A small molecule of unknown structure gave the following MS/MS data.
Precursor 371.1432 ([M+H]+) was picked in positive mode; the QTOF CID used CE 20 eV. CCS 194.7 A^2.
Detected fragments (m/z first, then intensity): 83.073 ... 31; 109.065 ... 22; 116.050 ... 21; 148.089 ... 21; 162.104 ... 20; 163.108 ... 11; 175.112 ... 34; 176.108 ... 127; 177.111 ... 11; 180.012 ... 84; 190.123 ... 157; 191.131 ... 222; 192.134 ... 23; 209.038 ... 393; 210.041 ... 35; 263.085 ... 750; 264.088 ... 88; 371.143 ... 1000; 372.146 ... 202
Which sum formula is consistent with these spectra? C20H22N2O3S. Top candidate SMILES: COc1cccc(C2CCN(S(=O)(=O)c3ccc(C#N)c(C)c3)CC2)c1.
